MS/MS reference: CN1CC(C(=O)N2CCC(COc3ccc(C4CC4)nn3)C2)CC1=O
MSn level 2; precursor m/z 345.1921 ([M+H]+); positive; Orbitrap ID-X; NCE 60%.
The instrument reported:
# BIG PEAKS (>30%)
84.080
# MID-SIZE PEAKS (5-30%)
209.129, 166.086, 138.091, 137.071, 98.060, 67.054, 58.065, 56.049, 55.054, 44.049
# SMALL PEAKS (<5%)
149.071, 70.065, 42.034
